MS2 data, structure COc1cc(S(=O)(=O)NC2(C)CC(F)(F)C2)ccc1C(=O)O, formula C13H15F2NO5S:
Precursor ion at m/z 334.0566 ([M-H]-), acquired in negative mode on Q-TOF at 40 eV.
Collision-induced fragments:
**intense [over 30%]** 106.042 [C7H6O-]; 130.042; 145.066; 150.032; 171.012 [C7H7O3S-]; 250.054 [C12H12NO3S-]
**moderate [5 to 30%]** 121.066; 131.037; 146.063; 165.056; 170.061; 171.069; 174.032; 186.023 [C7H8NO3S-]; 189.055; 196.007 [C8H6NO3S-]
